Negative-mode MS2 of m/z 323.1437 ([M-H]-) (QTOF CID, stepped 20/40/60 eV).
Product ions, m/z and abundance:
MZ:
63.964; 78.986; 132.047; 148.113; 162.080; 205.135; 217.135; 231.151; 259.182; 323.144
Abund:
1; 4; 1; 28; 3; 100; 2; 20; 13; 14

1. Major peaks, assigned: 259.182 C16H23N2O-; 231.151 C14H19N2O-; 205.135 C12H17N2O-; 148.113 C10H14N-; 78.986 CH3O2S-
2. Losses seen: O2S (sulfur dioxide) to 259.182
3. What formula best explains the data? C16H24N2O3S
4. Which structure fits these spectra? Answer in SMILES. C1CN(CC(=O)Nc2ccc(CCCC)cc2)CCS1(=O)=O
5. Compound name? N-(4-butylphenyl)-2-(1,1-dioxo-1lambda6-thiomorpholin-4-yl)acetamide
